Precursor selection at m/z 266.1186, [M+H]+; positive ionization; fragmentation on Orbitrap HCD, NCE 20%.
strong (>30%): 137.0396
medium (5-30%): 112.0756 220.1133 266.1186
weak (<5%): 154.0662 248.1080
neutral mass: 265.1114
candidate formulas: C11H21Cl2N3 (+0.3 ppm), C14H16FNO3 (-0.4 ppm), C12H18F3NS (+0.4 ppm); 10 CHNOPSFCl formulas within 5 ppm
formula: C14H16FNO3
precursor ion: C14H17FNO3+
fragments: 220.1133 C13H15FNO+, 137.0396 C8H6FO+, 112.0756 C6H10NO+
smiles: Cc1ccc(F)cc1C(=O)NC1CCC(C(=O)O)C1
